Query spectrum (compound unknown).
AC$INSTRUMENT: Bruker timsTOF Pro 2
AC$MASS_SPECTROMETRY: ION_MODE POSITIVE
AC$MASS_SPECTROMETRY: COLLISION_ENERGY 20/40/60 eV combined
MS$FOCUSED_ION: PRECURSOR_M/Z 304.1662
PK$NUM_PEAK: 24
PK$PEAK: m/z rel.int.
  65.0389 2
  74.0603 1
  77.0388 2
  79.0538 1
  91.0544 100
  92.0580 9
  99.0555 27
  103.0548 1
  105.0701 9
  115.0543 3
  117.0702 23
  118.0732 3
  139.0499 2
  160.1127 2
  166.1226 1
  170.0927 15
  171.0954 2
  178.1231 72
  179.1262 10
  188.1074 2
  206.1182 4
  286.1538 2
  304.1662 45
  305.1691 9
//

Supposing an [M+H]+ ion, M works out to 304.1662 - 1.0073 = 303.1589 Da.
Candidate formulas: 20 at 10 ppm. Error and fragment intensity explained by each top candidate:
C13H22FN3O4 -1.7 ppm, 79%
C16H21N3O3 +2.1 ppm, 90%
C10H22N7O2P +5.5 ppm, 91%
C9H18FN9O2 +7.2 ppm, 91%
C11H19F2N7O -9.9 ppm, 80%
Tie-break: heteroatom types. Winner C16H21N3O3 (+2.1 ppm, RDBE 8); runner-up C10H22N7O2P needs more element kinds.
Observed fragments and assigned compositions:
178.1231 C11H16NO+, loss of C5H6N2O2
170.0927 C7H12N3O2+, loss of C9H10O
117.0702 C9H9+, loss of C7H13N3O3
99.0555 C4H7N2O+, loss of C12H15NO2
91.0544 C7H7+, loss of C9H15N3O3; benzyl/tropylium
Substructures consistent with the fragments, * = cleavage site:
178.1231 *CN(C)C(CO)Cc1ccccc1
170.0927 *N(C)CC(=O)Nc1cc(C)on1
117.0702 *CC(*)Cc1ccccc1
99.0555 *Nc1cc(C)on1
Note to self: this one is Cc1cc(NC(=O)CN(C)C(CO)Cc2ccccc2)no1, C16H21N3O3.
